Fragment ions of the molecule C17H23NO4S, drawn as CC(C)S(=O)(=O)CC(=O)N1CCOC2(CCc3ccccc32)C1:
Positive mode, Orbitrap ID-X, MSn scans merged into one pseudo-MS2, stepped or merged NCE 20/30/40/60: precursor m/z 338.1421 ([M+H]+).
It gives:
44.0495 5
77.0386 5
85.0522 12
86.0599 17
95.0492 6
102.0464 5
127.0542 6
128.0620 75
129.0698 100
145.0645 5
192.0689 20
210.0797 23
